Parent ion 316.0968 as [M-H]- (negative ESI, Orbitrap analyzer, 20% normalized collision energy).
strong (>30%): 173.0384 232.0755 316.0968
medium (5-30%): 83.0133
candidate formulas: C15H16ClN5O (-0.8 ppm), C12H19N3O5S (-1.5 ppm), C12H17ClFN5O2 (-4.4 ppm); 28 CHNOPSFCl formulas within 5 ppm
formula: C12H19N3O5S
fragments: 232.0755 C8H14N3O3S-; 173.0384 C6H9N2O2S-; 83.0133 C4H3O2-
smiles: CCn1cc(S(=O)(=O)N2CCOC(CC(=O)O)C2)nc1C
